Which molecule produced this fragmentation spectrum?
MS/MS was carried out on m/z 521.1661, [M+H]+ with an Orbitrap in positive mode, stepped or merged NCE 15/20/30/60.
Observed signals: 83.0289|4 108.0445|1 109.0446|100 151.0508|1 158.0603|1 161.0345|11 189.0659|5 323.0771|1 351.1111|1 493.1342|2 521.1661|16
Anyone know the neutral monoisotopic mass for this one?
520.1581
Annotated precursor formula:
C27H26FN4O4S+
Top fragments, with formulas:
109.0446 C7H6F+
m/z 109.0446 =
C7H6F+
Anyone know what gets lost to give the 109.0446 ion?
C20H20N4O4S
Diagnostic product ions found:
109.0446 = fluorobenzyl
Which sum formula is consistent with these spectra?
C27H25FN4O4S
Calc. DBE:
17
How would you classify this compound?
Benzenoids > Benzene and substituted derivatives > Benzoic acids and derivatives
Structural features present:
ester; thioether; benzene ring; pyrimidine; aryl fluoride
What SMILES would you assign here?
CCOC(=O)c1ccc(-n2cc(Cc3cnc(OCC)nc3)c(=O)nc2SCc2ccc(F)cc2)cc1
